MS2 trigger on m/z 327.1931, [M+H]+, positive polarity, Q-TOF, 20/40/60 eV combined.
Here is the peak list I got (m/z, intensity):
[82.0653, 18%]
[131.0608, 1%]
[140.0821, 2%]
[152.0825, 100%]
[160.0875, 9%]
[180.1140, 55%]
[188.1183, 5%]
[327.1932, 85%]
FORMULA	C17H22N6O
SMILES	Cc1cc(C)c(C#N)c(NCCCn2nc3n(c2=O)CCCC3)n1
